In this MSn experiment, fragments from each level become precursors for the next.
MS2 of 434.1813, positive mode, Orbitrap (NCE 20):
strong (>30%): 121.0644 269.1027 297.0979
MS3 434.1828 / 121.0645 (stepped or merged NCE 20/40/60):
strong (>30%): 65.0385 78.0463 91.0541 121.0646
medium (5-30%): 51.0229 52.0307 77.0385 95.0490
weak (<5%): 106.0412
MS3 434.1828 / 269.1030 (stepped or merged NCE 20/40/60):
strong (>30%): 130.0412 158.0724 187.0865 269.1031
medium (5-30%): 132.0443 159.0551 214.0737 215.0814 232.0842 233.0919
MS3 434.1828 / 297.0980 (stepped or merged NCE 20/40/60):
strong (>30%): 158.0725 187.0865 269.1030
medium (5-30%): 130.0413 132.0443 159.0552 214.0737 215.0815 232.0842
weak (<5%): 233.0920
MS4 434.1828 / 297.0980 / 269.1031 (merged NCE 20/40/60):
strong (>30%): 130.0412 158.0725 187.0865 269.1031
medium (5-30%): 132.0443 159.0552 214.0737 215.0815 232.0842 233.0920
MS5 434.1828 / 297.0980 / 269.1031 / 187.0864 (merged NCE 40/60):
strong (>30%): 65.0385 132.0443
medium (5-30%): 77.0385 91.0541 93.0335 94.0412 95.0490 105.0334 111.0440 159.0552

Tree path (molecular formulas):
C23H24N5O4+, minus C15H15N5O3 gives C8H9O+
C23H24N5O4+, minus C9H11NO2 gives C14H13N4O2+
C23H24N5O4+, minus C8H11NO gives C15H13N4O3+, minus CO gives C14H13N4O2+
Question: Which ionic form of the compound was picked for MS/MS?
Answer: [M+H]+
Question: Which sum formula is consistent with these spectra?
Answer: C23H23N5O4
Question: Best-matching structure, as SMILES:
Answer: CCOc1ccc(-c2cc3c(=O)n(CC(=O)NCc4cccc(OC)c4)ncn3n2)cc1
